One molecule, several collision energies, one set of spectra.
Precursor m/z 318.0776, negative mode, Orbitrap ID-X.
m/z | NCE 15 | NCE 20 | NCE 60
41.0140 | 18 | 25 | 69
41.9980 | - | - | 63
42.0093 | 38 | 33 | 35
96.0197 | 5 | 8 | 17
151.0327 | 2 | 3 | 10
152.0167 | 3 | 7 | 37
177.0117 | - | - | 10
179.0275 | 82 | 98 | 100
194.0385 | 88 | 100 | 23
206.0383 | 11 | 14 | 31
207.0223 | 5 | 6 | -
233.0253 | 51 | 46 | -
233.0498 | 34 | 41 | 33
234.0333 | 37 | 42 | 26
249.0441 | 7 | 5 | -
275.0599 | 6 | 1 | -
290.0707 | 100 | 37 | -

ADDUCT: [M-H]-
FORMULA: C12H13N7O2S
SMILES: Cc1noc(CNC(=O)c2c(-n3cnnn3)sc(C)c2C)n1
